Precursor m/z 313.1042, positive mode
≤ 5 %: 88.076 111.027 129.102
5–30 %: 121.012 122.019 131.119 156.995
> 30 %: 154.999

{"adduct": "[M+H]+", "formula": "C14H20N2O2S2", "fragments": "154.999 C7H7S2+, 131.119 C6H15N2O+, 122.019 C7H6S+, 121.012 C7H5S+", "smiles": "O=C(C1SCCc2sccc21)N1CCN(CCO)CC1", "name": "2-(4-{4H,6H,7H-thieno[3,2-c]thiopyran-4-carbonyl}piperazin-1-yl)ethan-1-ol", "instrument": "Bruker timsTOF Pro 2", "collision_energy": "40 eV", "ccs": "173.5"}
